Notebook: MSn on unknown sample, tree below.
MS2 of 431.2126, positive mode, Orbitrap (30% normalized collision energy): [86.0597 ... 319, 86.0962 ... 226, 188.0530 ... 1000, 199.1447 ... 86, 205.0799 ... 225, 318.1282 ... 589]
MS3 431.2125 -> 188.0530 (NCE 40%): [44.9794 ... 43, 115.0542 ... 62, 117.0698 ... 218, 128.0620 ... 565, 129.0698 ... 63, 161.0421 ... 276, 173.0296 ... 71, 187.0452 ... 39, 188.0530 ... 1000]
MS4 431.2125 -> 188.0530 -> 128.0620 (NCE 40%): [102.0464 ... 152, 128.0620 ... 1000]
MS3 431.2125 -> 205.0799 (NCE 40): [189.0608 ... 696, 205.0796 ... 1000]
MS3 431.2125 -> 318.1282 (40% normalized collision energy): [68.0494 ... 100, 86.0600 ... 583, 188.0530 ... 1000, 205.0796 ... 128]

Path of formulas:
C22H31N4O3S+ -(C11H21N3O3)-> C11H10NS+
C22H31N4O3S+ -(C11H18N2O3)-> C11H13N2S+
C22H31N4O3S+ -(C6H11NO)-> C16H20N3O2S+
ADDUCT	[M+H]+
FORMULA	C22H30N4O3S
SMILES	Cc1ncsc1-c1ccc(CNC(=O)C2CC(O)CN2C(=O)C(N)C(C)(C)C)cc1
